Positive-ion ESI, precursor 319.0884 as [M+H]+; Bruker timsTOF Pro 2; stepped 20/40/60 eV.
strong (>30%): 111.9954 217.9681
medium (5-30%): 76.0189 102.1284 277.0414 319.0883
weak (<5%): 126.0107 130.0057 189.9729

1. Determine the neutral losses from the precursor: C3H6 (propene) to 277.0414
2. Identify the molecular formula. C13H19ClN2O3S
3. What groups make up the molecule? amide, pyridine, aryl chloride
4. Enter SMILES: CC(C)N(C(=O)CS(=O)(=O)c1ncccc1Cl)C(C)C
